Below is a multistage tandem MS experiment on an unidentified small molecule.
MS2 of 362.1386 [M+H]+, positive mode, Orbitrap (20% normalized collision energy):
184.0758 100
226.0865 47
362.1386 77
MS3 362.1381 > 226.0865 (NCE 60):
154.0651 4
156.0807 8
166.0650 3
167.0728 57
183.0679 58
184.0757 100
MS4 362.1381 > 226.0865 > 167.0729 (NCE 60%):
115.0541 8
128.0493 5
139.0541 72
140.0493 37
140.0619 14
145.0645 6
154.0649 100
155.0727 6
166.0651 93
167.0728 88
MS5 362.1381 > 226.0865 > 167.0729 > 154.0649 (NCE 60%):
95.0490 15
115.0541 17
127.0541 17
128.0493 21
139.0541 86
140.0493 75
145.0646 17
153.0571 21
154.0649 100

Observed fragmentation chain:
C22H20NO4+ -(C8H8O2)-> C14H12NO2+ -(C2H3O2)-> C12H9N+ -(CH)-> C11H8N+
formula	C22H19NO4
smiles	CC(=O)Oc1ccc(C(c2ccc(OC(C)=O)cc2)c2ccccn2)cc1
name	bisacodyl
